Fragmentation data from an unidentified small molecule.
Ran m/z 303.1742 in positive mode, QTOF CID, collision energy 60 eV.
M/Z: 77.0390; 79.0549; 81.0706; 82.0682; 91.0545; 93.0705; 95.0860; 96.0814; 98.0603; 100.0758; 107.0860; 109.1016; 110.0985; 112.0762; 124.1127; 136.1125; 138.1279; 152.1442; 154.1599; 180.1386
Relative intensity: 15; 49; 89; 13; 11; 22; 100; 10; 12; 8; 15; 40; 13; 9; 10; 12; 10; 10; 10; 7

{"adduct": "[M+H]+", "formula": "C14H26N2O3S", "groups": "urea; piperidine", "smiles": "CS(=O)(=O)CCNC(=O)N1CCC2(CCCCC2)CC1"}
